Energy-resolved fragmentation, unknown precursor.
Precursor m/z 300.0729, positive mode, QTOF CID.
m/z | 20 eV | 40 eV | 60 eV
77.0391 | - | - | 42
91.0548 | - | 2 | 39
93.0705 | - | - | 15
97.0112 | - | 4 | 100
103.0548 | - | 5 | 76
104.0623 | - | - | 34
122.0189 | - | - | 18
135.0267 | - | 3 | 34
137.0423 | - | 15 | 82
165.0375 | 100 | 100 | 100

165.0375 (C9H9OS+) dominates at low energy and 97.0112 (C5H5S+) at high energy.
Ionization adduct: [M+H]+. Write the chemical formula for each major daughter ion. 165.0375 C9H9OS+, 137.0423 C8H9S+, 135.0267 C8H7S+, 122.0189 C7H6S+, 97.0112 C5H5S+. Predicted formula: C13H17NO3S2. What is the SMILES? O=C(NC1CCS(=O)(=O)C1)c1csc2c1CCCC2.
